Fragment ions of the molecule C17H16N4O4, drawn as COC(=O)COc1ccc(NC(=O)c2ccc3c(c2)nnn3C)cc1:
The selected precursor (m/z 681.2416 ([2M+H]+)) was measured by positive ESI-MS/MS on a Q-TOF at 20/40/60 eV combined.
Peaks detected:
{"masses": [106.0654, 132.0466, 160.0501, 341.1247],
 "heights": [5, 7, 10, 100],
 "ann": ["C7H8N+", "", "C8H6N3O+", "C17H17N4O4+"]}
Collision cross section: 247.2
